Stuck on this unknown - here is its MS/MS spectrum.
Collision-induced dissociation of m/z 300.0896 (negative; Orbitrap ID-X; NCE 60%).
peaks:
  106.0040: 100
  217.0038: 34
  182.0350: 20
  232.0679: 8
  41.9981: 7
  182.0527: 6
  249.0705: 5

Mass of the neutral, [M-H]- basis: 300.0896 + 1.0073 = 301.0969 Da
formula_candidates=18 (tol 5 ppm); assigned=C16H16ClN3O; error=-4.4 ppm; rdbe=10
Breaking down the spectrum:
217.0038 C10H4ClN3O-, loss of C6H11
182.0350 C10H4N3O-, loss of C6H11Cl
106.0040 C4N3O-, loss of C12H15Cl
Bond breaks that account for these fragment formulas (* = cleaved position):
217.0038 *Nc1oc(-c2ccccc2Cl)nc1C#N
182.0350 *Nc1oc(-c2ccccc2*)nc1C#N
106.0040 *Nc1oc(*)nc1C#N
With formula C16H16ClN3O, the structure that explains the spectrum is N#Cc1nc(-c2ccccc2Cl)oc1NC1CCCCC1.
